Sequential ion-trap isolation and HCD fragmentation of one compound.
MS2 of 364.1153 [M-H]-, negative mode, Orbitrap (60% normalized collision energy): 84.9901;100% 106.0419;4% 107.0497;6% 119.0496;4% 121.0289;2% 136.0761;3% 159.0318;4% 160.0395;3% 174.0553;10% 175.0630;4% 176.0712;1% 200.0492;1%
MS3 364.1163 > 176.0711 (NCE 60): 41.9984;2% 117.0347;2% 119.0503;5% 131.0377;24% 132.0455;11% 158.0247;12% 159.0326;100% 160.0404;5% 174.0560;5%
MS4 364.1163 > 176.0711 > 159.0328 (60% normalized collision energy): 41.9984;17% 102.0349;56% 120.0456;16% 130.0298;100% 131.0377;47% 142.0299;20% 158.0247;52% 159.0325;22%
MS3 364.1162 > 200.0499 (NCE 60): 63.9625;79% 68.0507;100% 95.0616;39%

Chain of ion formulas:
C19H17F3NO3- -(C9H7F3O)-> C10H10NO2- -(CH5)-> C9H5NO2-
FORMULA: C19H18F3NO3
SMILES: C1(C(=O)N(C)Cc2cccc(O)c2)CC1c1ccccc1OC(F)(F)F
